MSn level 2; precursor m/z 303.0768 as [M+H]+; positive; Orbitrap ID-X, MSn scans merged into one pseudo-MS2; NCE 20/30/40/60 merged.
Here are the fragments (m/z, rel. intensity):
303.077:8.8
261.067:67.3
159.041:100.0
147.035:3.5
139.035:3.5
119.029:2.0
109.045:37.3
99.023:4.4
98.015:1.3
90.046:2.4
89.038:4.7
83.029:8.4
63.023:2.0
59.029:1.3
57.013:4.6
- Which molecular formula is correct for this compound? C13H13F3N2OS
- Report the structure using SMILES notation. CC(=O)N1CCN=C1SCc1cccc(C(F)(F)F)c1
